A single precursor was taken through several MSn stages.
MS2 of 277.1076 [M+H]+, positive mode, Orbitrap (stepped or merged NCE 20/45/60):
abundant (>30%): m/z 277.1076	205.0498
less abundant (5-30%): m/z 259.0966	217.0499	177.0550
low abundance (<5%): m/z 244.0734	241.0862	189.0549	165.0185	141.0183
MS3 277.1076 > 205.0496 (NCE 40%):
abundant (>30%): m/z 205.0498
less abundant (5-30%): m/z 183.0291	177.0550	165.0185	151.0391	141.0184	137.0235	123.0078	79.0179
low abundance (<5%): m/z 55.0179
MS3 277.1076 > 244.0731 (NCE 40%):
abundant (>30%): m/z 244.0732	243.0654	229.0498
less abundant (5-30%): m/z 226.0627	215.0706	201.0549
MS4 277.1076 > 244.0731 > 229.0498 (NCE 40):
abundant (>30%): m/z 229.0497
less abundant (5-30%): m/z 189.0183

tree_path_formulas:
C15H17O5+ -(C4H8O)-> C11H9O4+
C15H17O5+ -(CH5O)-> C14H12O4+ -(CH3)-> C13H9O4+
Q: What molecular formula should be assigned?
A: C15H16O5
Q: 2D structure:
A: Cc1cc(=O)c2c(O)c3c(cc2o1)OC(C(C)(C)O)C3
Q: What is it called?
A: Visammiol
